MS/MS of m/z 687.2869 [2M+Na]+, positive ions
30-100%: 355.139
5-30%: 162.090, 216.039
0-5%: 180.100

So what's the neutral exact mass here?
332.1485
What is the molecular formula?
C16H20N4O4
Give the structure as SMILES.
O=C(O)CCC1CCCCN1C(=O)Cn1nc2ccccn2c1=O
MS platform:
Bruker timsTOF Pro 2
Collision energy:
60 eV
CCS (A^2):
244.8
